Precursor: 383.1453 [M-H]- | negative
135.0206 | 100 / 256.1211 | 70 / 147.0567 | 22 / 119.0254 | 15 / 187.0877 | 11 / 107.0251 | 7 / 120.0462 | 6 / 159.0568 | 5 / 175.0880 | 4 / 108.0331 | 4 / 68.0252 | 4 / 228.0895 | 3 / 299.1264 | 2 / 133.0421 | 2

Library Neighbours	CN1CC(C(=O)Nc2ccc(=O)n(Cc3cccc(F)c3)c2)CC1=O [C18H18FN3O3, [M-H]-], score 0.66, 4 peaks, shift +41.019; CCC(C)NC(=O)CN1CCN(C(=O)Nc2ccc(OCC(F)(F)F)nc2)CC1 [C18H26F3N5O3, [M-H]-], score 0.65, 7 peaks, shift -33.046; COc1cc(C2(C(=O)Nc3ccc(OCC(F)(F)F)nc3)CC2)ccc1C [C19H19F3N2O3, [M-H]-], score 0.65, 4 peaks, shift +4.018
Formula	C16H19F3N6O2
Groups	urea; pyridine; piperidine; trifluoromethyl
Name	4-[(1H-1,2,4-triazol-1-yl)methyl]-N-[6-(2,2,2-trifluoroethoxy)pyridin-3-yl]piperidine-1-carboxamide
Smiles	O=C(Nc1ccc(OCC(F)(F)F)nc1)N1CCC(Cn2cncn2)CC1
Instrument	Bruker timsTOF Pro 2
Collision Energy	60 eV
Ccs	196.2
